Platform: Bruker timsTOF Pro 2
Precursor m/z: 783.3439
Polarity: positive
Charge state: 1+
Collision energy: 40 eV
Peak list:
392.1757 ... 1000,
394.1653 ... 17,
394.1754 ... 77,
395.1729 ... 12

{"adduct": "[2M+H]+", "formula": "C18H25N5O3S", "rdbe": "9"}
